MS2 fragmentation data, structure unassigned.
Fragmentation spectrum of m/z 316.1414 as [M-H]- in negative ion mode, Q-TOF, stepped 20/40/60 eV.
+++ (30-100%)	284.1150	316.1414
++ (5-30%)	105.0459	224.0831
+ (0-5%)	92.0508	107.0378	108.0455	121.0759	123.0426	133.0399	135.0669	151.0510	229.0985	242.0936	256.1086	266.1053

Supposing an [M-H]- ion, M works out to 316.1414 + 1.0073 = 317.1487 Da.
Neutral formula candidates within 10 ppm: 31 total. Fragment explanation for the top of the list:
C15H19N5O3 -0.4 ppm, 97%
C10H20ClN9O +2.3 ppm, 97%
C9H20N9O2P +2.9 ppm, 100%
C12H20FN5O4 -4.0 ppm, 97%
C13H24N3O4P -5.6 ppm, 83%
Rather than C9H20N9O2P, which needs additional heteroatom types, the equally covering C15H19N5O3 is selected (-0.4 ppm, RDBE 9).
Explaining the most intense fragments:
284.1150 C14H14N5O2-, loss of methanol (CH4O)
151.0510 C7H7N2O2-, loss of C8H11N3O
105.0459 C6H5N2-, loss of C9H13N3O3
Structure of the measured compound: 2-methoxy-3-[(3S,4S)-3-methoxy-4-(1H-1,2,3-triazol-4-yl)pyrrolidine-1-carbonyl]-6-methylpyridine, C15H19N5O3, COc1nc(C)ccc1C(=O)N1CC(OC)C(c2c[nH]nn2)C1.
